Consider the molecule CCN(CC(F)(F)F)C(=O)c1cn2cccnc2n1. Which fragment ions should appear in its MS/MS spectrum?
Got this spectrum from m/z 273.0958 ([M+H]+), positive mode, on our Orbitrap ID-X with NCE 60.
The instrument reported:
164.0454 | 100;
118.0397 | 23 = C6H4N3+;
56.0492 | 8 = C3H6N+;
109.0394 | 7;
136.0504 | 5;
82.0284 | 4 = C4H4NO+;
139.0003 | 3;
81.0444 | 2
